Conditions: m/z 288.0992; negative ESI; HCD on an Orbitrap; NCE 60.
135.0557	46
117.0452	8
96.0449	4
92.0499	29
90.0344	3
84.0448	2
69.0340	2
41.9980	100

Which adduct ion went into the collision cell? [M-H]-. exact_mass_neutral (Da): 289.1063. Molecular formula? C14H15N3O4. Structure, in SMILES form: Cc1nc(C(=O)NCc2c(C)noc2C)ccc1C(=O)O.
